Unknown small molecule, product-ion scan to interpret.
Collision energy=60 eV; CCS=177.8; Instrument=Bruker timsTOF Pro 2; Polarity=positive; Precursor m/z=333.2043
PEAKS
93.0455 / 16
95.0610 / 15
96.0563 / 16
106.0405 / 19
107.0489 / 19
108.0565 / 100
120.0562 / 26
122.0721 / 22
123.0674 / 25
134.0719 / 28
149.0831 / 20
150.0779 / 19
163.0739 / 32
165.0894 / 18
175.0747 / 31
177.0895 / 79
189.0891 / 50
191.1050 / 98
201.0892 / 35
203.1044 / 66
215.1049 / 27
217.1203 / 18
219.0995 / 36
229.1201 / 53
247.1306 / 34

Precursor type [M+H]+; M(neutral) = 333.2043 - 1.0073 = 332.1970 Da.
27 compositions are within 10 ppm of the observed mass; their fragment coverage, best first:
C16H24N6O2 +2.9 ppm, 100%
C14H29N4O3P -2.1 ppm, 90%
C18H27F3O2 +2.1 ppm, 86%
C15H28N2O6 +6.9 ppm, 81%
On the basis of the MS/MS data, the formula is C16H24N6O2 (+2.9 ppm; 8 rings and double bonds).
Subformula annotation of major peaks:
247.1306 C11H15N6O+, loss of C5H10O
229.1201 C11H13N6+, loss of C5H12O2
219.0995 C9H11N6O+, loss of C7H14O
203.1044 C9H11N6+, loss of C7H14O2
201.0892 C9H9N6+, loss of C7H16O2
191.1050 C8H11N6+, loss of C8H14O2
189.0891 C8H9N6+, loss of C8H16O2
177.0895 C7H9N6+, loss of C9H16O2
108.0565 C5H6N3+, loss of C11H19N3O2
Substructure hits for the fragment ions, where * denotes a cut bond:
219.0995 *N(*)c1nnc(-c2ccnn2C)n1CCOC
Compound: COCCn1c(-c2ccnn2C)nnc1N1CCOC2(CCC2)C1; Formula: C16H24N6O2
